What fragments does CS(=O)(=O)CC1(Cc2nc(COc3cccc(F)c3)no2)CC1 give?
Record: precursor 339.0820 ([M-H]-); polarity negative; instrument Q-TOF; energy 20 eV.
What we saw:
productMz = [63.963, 78.986, 106.065, 111.024, 122.060, 134.049, 145.074, 146.059, 146.082, 160.041, 161.074, 163.086, 163.090, 163.114, 209.045];
rel = [10, 100, 3, 11, 5, 7, 2, 2, 2, 3, 4, 7, 7, 3, 2];
label = ["O2S-", "CH3O2S-", "", "", "C7H8NO-", "C7H6N2O-", "", "", "", "", "", "C9H11N2O-", "", "", ""]
